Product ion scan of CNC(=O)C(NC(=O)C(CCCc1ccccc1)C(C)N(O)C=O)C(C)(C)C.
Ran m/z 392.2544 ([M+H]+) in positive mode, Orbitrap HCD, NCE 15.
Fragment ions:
-----
86.096 [100]
300.196 [85]
145.134 [34]
248.128 [27]
361.212 [27]
272.201 [11]
187.112 [10]
274.181 [7]
-----
